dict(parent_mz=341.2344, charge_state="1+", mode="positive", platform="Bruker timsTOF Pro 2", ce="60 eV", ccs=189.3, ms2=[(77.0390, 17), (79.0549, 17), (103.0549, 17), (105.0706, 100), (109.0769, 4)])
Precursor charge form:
[M+H]+
Assigned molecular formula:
C20H28N4O
Can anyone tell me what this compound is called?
1-[(3R)-3-aminopyrrolidin-1-yl]-3-{3,5-dimethyl-1-[(4-methylphenyl)methyl]-1H-pyrazol-4-yl}propan-1-one
Canonical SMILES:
Cc1ccc(Cn2nc(C)c(CCC(=O)N3CCC(N)C3)c2C)cc1
